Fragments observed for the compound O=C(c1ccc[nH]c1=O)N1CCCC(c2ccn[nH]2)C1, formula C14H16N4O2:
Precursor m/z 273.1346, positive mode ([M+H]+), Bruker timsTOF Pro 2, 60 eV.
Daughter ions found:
strong (>30%): 81.045 [C4H5N2+] 94.029 [C5H4NO+] 122.024 [C6H4NO2+]
medium (5-30%): 66.034 [C4H4N+] 67.018 [C4H3O+] 70.066 [C4H8N+] 83.061 [C4H7N2+] 123.092 [C7H11N2+] 135.093 [C8H11N2+] 152.120 [C8H14N3+]
weak (<5%): 107.062 [C6H7N2+] 152.062
Collision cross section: 157.6
